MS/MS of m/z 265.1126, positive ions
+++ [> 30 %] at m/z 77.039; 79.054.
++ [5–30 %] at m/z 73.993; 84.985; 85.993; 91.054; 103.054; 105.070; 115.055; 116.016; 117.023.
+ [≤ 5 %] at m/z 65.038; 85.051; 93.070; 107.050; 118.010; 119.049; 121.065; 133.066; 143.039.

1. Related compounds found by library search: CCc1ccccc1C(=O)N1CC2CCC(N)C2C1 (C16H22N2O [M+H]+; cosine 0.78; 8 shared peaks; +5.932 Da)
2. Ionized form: [M+H]+
3. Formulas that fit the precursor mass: C12H16N4OS (+3.2 ppm), C10H18FN2O3P (+5.4 ppm), C8H16N4O6 (-6.3 ppm), C9H20N4OS2 (-9.6 ppm), C13H17N2O2P (+9.7 ppm); 21 CHNOPSFCl formulas within 10 ppm
4. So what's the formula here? C12H16N4OS
5. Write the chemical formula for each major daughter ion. 103.054 C8H7+, 91.054 C7H7+, 84.985 C2HN2S+, 79.054 C6H7+, 77.039 C6H5+
6. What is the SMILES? Cc1cccc(C)c1OCCSc1nnc(N)[nH]1
7. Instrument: Bruker timsTOF Pro 2
8. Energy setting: 60 eV
9. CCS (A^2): 159.4
